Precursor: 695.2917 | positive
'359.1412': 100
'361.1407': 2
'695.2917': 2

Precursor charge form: [2M+Na]+. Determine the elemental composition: C17H24N2O3S. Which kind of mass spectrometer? Bruker timsTOF Pro 2. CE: stepped 20/40/60 eV. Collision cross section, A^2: 259.2.
